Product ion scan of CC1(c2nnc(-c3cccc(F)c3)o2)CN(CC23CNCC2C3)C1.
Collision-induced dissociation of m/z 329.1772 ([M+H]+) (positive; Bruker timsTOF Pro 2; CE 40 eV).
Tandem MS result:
77.0379 | 0.03
79.0547 | 0.07
80.0496 | 0.09
81.0574 | 0.05
94.0655 | 0.40
96.0810 | 1.00
122.0401 | 0.03
123.0244 | 0.05
138.0649 | 0.02
162.0713 | 0.12
177.0831 | 0.25
205.0776 | 0.92
